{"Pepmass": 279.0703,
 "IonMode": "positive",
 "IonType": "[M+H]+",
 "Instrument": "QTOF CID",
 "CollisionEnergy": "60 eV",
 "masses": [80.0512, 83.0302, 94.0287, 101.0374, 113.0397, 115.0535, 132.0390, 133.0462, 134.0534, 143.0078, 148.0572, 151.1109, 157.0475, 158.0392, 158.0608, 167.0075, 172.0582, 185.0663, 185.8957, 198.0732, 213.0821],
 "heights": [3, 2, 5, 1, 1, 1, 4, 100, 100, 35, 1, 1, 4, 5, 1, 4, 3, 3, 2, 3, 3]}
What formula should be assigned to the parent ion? C14H13ClFN2O+
MS2 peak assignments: 143.0078 C7H5ClF+; 134.0534 C9H7F+; 133.0462 C9H6F+; 132.0390 C9H5F+; 94.0287 C5H4NO+
What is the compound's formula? C14H12ClFN2O
Substructures: amide; nitrile; benzene ring; aryl fluoride; aryl chloride
Structure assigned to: N-[(1R,2S)-2-(4-chloro-3-fluorophenyl)cyclopropyl]-1-cyanocyclopropane-1-carboxamide
Structural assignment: N#CC1(C(=O)NC2CC2c2ccc(Cl)c(F)c2)CC1
